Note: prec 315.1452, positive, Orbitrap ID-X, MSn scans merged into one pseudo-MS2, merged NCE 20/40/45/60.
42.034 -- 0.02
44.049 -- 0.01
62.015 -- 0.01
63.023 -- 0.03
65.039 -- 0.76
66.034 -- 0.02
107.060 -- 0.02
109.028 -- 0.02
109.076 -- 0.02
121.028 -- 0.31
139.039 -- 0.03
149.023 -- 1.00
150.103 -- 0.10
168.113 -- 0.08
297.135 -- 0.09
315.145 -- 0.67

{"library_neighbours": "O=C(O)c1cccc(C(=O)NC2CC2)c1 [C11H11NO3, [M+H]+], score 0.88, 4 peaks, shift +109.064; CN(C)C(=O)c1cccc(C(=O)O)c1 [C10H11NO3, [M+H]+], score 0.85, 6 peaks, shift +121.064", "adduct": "[M+H]+", "formula": "C16H18N4O3", "fragments": "297.135 C16H17N4O2+; 150.103 C8H12N3+; 149.023 C8H5O3+; 121.028 C7H5O2+; 65.039 C5H5+", "groups": "amide, benzene ring, pyrimidine", "smiles": "Cc1cc(N(C)C)nc(CNC(=O)c2ccc3c(c2)OCO3)n1"}
